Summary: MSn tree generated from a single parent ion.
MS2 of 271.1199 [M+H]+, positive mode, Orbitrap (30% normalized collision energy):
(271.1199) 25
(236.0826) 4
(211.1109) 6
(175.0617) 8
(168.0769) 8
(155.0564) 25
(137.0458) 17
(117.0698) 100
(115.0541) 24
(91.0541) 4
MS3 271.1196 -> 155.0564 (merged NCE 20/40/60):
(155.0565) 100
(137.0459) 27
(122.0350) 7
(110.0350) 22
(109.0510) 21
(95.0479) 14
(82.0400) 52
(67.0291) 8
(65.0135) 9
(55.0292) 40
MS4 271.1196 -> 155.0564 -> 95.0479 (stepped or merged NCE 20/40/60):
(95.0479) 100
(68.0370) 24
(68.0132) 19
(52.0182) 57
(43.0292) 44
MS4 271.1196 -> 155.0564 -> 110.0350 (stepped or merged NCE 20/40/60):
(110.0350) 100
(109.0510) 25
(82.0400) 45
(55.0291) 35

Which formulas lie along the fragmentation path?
C14H15N4O2+ -(C9H8)-> C5H7N4O2+ -(CH2NO2)-> C4H5N3+
C14H15N4O2+ -(C9H8)-> C5H7N4O2+ -(CH3NO)-> C4H4N3O+
- Proposed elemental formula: C14H14N4O2
- 2D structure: n1cc(C(=O)NO)cnc1NC1(c2ccccc2)CC1
